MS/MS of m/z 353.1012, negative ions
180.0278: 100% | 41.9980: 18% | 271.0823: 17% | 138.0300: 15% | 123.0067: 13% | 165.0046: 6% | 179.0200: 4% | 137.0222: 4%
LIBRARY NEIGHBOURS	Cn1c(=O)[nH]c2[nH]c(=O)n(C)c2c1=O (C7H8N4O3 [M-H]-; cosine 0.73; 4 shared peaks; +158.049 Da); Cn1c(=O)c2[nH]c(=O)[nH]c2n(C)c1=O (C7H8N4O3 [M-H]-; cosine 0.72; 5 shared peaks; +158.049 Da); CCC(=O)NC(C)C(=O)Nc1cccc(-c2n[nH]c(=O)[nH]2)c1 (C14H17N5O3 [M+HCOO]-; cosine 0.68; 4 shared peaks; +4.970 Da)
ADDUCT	[M+Cl]-
FORMULA	C15H18N4O4
DIAGNOSTIC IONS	41.9980 = cyanate
SMILES	CCOC(=O)N(C)c1c(N)n(Cc2ccccc2)c(=O)[nH]c1=O
INSTRUMENT	Orbitrap ID-X
COLLISION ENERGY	60% (normalized)
